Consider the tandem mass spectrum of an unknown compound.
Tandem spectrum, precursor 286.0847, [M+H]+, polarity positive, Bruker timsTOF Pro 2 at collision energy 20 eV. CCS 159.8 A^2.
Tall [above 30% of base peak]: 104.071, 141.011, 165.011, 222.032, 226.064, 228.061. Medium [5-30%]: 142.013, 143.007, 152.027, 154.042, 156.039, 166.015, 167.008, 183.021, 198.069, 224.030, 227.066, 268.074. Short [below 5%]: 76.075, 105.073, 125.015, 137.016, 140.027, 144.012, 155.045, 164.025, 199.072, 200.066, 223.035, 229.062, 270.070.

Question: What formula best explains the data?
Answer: C13H16ClNO4
Question: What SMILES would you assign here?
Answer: CCOCC(=O)NC(CC(=O)O)c1ccccc1Cl
